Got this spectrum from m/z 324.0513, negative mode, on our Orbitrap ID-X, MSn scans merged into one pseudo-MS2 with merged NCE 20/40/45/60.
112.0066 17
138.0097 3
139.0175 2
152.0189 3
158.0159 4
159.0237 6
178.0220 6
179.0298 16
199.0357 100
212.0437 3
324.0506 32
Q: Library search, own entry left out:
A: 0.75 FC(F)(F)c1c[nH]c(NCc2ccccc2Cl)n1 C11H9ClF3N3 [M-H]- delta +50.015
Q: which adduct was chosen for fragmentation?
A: [M-H]-
Q: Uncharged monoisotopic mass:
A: 325.0594
Q: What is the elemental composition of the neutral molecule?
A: C15H11ClF3N3
Q: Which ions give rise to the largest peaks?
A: 212.0437 C9H5F3N3-, 178.0220 C8H2F2N3-, 158.0159 C8HFN3-
Q: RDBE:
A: 10
Q: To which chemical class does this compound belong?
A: Organoheterocyclic compounds > Benzimidazoles
Q: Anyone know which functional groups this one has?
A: benzene ring; imidazole; trifluoromethyl; aryl chloride
Q: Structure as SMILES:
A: c1(Cn2c(N)nc3cc(C(F)(F)F)ccc32)ccc(Cl)cc1
